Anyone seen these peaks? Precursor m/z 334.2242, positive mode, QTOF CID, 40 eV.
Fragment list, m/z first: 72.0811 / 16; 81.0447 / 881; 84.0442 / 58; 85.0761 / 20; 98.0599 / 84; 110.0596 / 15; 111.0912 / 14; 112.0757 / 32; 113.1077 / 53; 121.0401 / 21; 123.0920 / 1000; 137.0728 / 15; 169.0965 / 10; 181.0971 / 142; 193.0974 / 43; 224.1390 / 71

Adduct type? [M+H]+. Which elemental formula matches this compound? C17H27N5O2. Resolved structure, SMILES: CC(C)n1ccnc1CN1CCCN(C(=O)C2CCC(=O)N2)CC1. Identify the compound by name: 5-(4-{[1-(propan-2-yl)-1H-imidazol-2-yl]methyl}-1,4-diazepane-1-carbonyl)pyrrolidin-2-one.
